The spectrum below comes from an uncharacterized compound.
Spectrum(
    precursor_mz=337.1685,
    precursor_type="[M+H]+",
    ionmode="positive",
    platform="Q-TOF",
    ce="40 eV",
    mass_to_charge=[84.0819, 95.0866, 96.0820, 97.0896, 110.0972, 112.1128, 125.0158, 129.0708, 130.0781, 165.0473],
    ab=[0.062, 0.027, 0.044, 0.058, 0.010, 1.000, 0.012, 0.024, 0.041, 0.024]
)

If [M+H]+ is correct, the neutral compound is 337.1685 - 1.0073 = 336.1612 Da.
Of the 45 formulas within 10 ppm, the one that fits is C18H25ClN2O2 (+2.3 ppm, RDBE 7).
Given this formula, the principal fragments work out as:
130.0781 C10H10+, loss of C8H16ClN2O2
112.1128 C7H14N+, loss of C11H12ClNO2
97.0896 C6H11N+, loss of C12H15ClNO2
96.0820 C6H10N+, loss of C12H16ClNO2
84.0819 C5H10N+, loss of C13H16ClNO2
Identified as CC(C)(O)C1CCCN1C(=O)NC1CC(c2ccccc2Cl)C1 (molecular formula C18H25ClN2O2).
